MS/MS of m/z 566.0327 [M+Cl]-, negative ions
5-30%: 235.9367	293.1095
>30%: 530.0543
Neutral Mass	531.0631
Formula	C21H21F3IN3O2
Fragments	530.0543 C21H20F3IN3O2-, 235.9367 C6H4FIN-
Smiles	C1CCC(C2(O)CN(C(=O)c3ccc(F)c(F)c3Nc3ccc(I)cc3F)C2)NC1
Name	Cobimetinib
Instrument	Orbitrap ID-X
Collision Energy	20% (normalized)
